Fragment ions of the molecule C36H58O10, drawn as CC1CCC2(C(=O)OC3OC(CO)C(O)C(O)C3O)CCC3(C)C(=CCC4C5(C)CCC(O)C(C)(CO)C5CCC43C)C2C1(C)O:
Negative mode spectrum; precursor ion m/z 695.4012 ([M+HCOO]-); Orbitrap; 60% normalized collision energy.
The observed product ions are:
strong (>30%): 44.9976 437.3056 469.3314 487.3403
